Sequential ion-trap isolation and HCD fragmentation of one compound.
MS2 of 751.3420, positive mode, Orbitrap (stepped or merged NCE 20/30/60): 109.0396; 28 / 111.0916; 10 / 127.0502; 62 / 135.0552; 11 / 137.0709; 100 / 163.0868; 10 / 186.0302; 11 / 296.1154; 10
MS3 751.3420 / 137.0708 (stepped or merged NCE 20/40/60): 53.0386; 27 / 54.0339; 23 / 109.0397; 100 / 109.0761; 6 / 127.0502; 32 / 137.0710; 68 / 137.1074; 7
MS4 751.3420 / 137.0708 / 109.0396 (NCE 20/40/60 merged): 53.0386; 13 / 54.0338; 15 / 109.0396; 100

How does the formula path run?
C37H43N12O6+, minus C30H34N10O5 gives C7H9N2O+, minus C2H4 gives C5H5N2O+
Q: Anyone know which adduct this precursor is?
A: [M+H]+
Q: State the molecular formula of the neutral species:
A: C37H42N12O6
Q: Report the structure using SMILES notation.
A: CCn1nc(C)cc1C(=O)Nc1nc2cc(C(N)=O)ccc2n1CC=CCn1c(NC(=O)c2cc(C)nn2CC)nc2cc(C(N)=O)cc(OCCCO)c21
Q: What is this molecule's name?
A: STING agonist-3
